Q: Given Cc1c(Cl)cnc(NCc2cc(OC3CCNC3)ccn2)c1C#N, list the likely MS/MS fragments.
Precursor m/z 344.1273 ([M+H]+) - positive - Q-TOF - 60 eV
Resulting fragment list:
108.0447 ... 999, 109.0521 ... 382, 80.0499 ... 170, 68.0136 ... 154, 70.0651 ... 42, 223.0759 ... 35,
96.0446 ... 31, 180.0325 ... 21
Collision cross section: 188.8
